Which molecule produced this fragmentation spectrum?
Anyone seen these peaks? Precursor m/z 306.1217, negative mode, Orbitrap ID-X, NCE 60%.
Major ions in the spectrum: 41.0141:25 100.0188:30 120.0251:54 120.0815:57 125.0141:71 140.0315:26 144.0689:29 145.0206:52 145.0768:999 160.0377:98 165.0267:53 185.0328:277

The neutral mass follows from [M-H]- as 306.1217 + 1.0073 = 307.1290 Da.
11 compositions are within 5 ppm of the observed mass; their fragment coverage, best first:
C16H16F3N3 -2.1 ppm, 100%
C14H13N9 -1.4 ppm, 90%
C13H17N5O4 +3.0 ppm, 68%
Since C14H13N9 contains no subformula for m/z 165.0267, and C16H16F3N3 yields C8H3F2N2-, the latter is preferred.
Assigned: C16H16F3N3; ppm error -2.1; rings + double bonds 9.
Identify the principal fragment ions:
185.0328 C8H4F3N2-, loss of C8H11N
165.0267 C8H3F2N2-, loss of C8H12FN
145.0768 C9H9N2-, loss of C7H6F3N
145.0206 C8H2FN2-, loss of C8H13F2N
120.0815 C8H10N-, loss of C8H5F3N2
Which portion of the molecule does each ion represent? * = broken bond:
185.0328 *C(N)=Nc1ccccc1C(F)(F)F
145.0768 *N=C(*)Nc1cc(C)cc(C)c1
120.0815 *Nc1cc(C)cc(C)c1
Result: 1A-116 | C16H16F3N3 | Cc1cc(C)cc(NC(N)=Nc2ccccc2C(F)(F)F)c1
